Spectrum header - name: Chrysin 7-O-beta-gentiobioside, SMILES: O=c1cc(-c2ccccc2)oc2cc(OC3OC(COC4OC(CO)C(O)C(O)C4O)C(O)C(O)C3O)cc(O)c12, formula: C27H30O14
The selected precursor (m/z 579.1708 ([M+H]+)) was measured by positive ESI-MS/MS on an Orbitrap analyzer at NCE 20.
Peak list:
417.118 48 <C21H21O9+>
255.065 100 <C15H11O4+>
